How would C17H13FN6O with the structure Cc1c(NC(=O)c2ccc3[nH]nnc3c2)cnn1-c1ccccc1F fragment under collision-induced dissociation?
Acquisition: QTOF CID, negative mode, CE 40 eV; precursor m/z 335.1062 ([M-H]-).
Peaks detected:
* 88.0195 -> 3
* 89.0273 -> 6
* 90.0355 -> 100
* 117.0331 -> 44
* 118.0407 -> 99 <C6H4N3->
* 143.0355 -> 4 <C7H3N4->
* 145.0271 -> 4
* 148.0430 -> 4
* 155.0609 -> 2 <C10H7N2->
* 161.0512 -> 3 <C9H6FN2->
* 224.0567 -> 3 <C11H6N5O->
* 288.0876 -> 3 <C16H10N5O->
* 308.0954 -> 3
* 335.1068 -> 82 <C17H12FN6O->
CCS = 187.0
